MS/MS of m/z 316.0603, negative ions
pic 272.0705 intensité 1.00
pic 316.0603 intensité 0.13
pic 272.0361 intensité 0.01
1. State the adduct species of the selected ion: [M-H]-
2. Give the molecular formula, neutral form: C19H11NO4
3. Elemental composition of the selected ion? C19H10NO4-
4. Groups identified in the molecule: carboxylic acid; imide; benzene ring
5. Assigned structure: O=C(O)c1cc2ccccc2cc1N1C(=O)c2ccccc2C1=O
6. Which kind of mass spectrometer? Orbitrap ID-X
7. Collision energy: NCE 15
